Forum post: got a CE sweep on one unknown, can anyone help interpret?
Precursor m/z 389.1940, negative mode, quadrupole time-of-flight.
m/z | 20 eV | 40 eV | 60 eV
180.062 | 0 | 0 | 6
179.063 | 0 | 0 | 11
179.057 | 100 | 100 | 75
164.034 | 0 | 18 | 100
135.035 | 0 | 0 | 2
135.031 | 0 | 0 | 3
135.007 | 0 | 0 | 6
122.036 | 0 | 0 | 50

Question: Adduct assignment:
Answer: [M-H]-
Question: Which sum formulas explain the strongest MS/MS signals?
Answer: 179.057 C7H7N4O2-
Question: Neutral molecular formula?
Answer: C18H26N6O4
Question: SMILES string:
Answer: CC(NC(=O)CCCn1cnc2c1c(=O)n(C)c(=O)n2C)C(=O)N1CCCC1
